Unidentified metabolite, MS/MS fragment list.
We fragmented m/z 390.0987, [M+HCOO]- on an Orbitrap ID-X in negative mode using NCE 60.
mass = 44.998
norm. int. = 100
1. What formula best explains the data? C15H21Cl2N3O2
2. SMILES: Clc1cc(Cl)cc(CCNC(=O)NCC2CN(C)CCO2)c1
